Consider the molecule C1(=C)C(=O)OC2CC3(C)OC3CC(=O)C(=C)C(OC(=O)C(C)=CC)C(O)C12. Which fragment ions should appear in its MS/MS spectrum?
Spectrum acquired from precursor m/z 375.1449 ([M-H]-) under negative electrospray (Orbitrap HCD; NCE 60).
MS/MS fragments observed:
**large** 99.0448
**medium** 171.0812 163.0762 69.0342
**small** 198.0682 197.0599 195.0806 187.0758 173.0605 170.0730 149.0609 148.0524 133.0653 83.0499 59.0136 57.0343
